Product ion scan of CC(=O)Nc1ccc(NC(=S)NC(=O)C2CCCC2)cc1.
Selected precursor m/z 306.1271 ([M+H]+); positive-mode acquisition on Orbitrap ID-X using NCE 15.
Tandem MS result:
69.070|2%
114.091|42%
151.086|13%
193.043|9%
210.070|100%
306.127|23%
